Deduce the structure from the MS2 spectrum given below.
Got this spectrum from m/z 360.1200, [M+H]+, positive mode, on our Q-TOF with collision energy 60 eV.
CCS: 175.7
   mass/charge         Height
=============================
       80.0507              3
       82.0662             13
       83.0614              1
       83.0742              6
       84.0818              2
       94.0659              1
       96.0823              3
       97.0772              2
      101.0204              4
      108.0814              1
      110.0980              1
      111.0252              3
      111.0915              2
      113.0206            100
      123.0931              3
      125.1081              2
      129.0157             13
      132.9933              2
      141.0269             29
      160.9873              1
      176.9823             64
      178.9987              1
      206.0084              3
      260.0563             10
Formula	C15H19F2N3O3S
Smiles	Fc1ccc(F)cc1S(=O)(=O)N1CCCC(N2CCNCC2=O)C1
